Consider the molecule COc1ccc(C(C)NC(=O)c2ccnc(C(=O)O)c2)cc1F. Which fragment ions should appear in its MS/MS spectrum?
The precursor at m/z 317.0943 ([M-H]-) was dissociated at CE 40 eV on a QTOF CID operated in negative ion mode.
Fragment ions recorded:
++ (5 to 30%): 75.0242 [C6H3-],110.0172 [C6H3FO-],120.0444,125.0399,136.0196,137.0403 [C8H6FO-],144.0447 [C9H6NO-],164.0153,179.0387 [C9H6FNO2-],195.0936,243.0951 [C14H12FN2O-]
+++ (over 30%): 101.0400 [C8H5-],121.0450 [C8H6F-],152.0513 [C8H7FNO-],223.0882 [C14H11N2O-],243.0581 [C13H8FN2O2-]
CCS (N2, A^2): 187.4
